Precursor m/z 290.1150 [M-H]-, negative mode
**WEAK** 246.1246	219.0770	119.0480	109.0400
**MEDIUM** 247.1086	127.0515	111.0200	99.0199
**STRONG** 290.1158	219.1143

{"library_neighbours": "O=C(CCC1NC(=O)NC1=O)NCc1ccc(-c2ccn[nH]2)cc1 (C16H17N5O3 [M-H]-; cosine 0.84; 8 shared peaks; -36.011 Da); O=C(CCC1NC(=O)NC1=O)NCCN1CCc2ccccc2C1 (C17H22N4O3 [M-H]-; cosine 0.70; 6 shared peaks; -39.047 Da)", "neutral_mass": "291.1219", "formula": "C14H17N3O4", "fragments": "247.1086 C13H15N2O3-, 219.1143 C12H15N2O2-, 127.0515 C5H7N2O2-, 111.0200 C4H3N2O2-, 99.0199 C3H3N2O2-", "smiles": "C1(=O)NC(=O)NC1CCC(=O)NC1CCCc2occc21", "name": "3-(2,5-dioxoimidazolidin-4-yl)-N-(4,5,6,7-tetrahydro-1-benzofuran-4-yl)propanamide", "instrument": "Bruker timsTOF Pro 2", "collision_energy": "20 eV", "ccs": "169.8"}
